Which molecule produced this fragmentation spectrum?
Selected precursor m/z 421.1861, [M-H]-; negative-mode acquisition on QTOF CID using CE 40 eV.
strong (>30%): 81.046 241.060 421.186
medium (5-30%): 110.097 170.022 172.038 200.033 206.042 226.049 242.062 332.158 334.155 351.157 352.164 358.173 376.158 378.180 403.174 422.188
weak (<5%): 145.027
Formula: C21H25F3N4O2
Smiles: CCC(CC)n1nc(C)cc1C(=O)N1CCNC(=O)C1c1ccc(C(F)(F)F)cc1
